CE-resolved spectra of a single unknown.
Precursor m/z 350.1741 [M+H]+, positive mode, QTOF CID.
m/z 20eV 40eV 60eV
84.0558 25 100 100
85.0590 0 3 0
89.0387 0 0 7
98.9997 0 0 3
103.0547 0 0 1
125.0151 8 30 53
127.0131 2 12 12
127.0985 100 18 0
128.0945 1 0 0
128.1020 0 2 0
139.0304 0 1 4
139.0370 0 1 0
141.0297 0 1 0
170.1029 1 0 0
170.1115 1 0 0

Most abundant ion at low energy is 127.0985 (C5H11N4+); at high energy it is 84.0558 (C3H6N3+).
Annotate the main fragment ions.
127.0985 C5H11N4+; 125.0151 C7H6Cl+; 84.0558 C3H6N3+
Formula:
C17H24ClN5O
Elucidated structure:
CC(C)CC(NC(=O)N(C)Cc1ncnn1C)c1ccc(Cl)cc1
